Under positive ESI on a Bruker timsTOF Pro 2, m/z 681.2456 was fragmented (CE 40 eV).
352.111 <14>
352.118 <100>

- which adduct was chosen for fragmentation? [2M+Na]+
- MolecularFormula: C16H16FN5O2
- Major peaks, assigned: 352.118 C16H16FN5NaO2+
